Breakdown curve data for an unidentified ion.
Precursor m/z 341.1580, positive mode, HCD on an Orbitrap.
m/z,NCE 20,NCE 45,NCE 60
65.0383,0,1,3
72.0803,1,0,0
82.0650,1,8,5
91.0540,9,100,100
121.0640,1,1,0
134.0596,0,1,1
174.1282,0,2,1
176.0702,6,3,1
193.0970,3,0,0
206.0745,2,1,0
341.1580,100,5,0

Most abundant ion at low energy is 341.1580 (C16H20F3N4O+); at high energy it is 91.0540 (C7H7+).
adduct	[M+H]+
fragments	91.0540 C7H7+
formula	C16H19F3N4O
smiles	Cn1c(C(F)(F)F)nn(C2CCN(Cc3ccccc3)CC2)c1=O
